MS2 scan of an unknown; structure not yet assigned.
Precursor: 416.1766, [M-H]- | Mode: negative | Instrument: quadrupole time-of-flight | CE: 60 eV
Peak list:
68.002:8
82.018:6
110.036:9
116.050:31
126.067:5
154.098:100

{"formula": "C20H27N5O3S", "smiles": "CCN(CC)Cc1nc(C2(NS(=O)(=O)c3cc(C#N)ccc3C)CCCC2)no1"}
